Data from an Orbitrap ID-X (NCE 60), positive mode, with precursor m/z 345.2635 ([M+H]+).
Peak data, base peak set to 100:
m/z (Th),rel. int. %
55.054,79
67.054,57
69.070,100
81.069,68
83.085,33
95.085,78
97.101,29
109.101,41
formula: C19H36O5
smiles: CC(C)(CCCCCC(O)CCCCCC(C)(C)C(=O)O)C(=O)O
name: bempedoic acid
